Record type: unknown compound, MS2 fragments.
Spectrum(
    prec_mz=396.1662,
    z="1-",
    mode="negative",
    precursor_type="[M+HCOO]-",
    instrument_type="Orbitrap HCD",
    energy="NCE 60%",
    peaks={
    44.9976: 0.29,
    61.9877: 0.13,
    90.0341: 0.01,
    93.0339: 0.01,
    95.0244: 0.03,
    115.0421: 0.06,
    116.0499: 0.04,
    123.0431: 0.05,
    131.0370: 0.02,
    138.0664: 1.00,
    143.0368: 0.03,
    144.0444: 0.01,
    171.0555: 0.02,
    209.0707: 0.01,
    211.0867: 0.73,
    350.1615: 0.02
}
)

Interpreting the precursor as [M+HCOO]- gives M = 396.1662 - 44.9982, i.e. 351.1680 Da.
19 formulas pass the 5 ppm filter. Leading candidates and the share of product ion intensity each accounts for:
C14H22ClN9 -1.9 ppm, 94%
C11H22FN7O5 +3.9 ppm, 96%
C19H21N5O2 -4.4 ppm, 99%
C10H23FN9O2P -4.7 ppm, 99%
Coverage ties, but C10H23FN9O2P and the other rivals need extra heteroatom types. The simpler C19H21N5O2 is right (-4.4 ppm; RDBE 12).
Consistent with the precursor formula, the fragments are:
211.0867 C13H11N2O-, loss of C7H11N3O3
138.0664 C6H8N3O-, loss of C14H14N2O3
123.0431 C5H5N3O-, loss of C15H17N2O3
116.0499 C8H6N-, loss of C12H16N4O4
115.0421 C8H5N-, loss of C12H17N4O4
Parts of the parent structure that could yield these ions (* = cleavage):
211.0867 *C1CCN(C(=O)c2ccc3[nH]ccc3c2)C1
138.0664 *Oc1cncc(N(C)C)n1
116.0499 *c1ccc2[nH]ccc2c1
115.0421 *c1ccc2[nH]ccc2c1
Formula C19H21N5O2 - structure CN(C)c1cncc(OC2CCN(C(=O)c3ccc4[nH]ccc4c3)C2)n1.
